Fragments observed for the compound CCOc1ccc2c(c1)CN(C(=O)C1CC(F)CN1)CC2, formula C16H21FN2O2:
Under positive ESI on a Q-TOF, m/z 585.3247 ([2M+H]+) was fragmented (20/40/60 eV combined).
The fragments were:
88.0558[5.2] C4H7FN+
178.1227[9.9] C11H16NO+
178.1477[4.6]
293.1657[100.0] C16H22FN2O2+
